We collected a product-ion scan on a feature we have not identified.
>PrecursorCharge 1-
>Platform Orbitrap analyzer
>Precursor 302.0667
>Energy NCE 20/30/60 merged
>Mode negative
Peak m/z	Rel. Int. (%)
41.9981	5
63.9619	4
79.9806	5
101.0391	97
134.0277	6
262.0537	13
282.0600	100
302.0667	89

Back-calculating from [M-H]-, 302.0667 + 1.0073 yields a neutral mass of 303.0740 Da.
Q: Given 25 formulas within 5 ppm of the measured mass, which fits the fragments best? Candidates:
C13H15F2NO3S -0.3 ppm, 100%
C11H9F4N5O -1.1 ppm, 91%
C7H15ClFN5O5 -2.0 ppm, 88%
Discriminating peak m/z 79.9806: C13H15F2NO3S explains as H2NO2S-; C11H9F4N5O has no candidate.
Since C13H15F2NO3S explains more fragment intensity than any rival, it was chosen (-0.3 ppm, RDBE 6).
Peak-by-peak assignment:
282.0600 C13H13FNO3S-, loss of hydrogen fluoride (FH)
262.0537 C13H12NO3S-, loss of F2H2
134.0277 C4H8NO2S-, loss of C9H6F2O
101.0391 C8H5-, loss of C5H9F2NO3S
79.9806 H2NO2S-, loss of C13H12F2O
The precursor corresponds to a C13H15F2NO3S species with structure CC1(S(=O)(=O)NC(=O)C(F)(F)Cc2ccccc2)CC1.
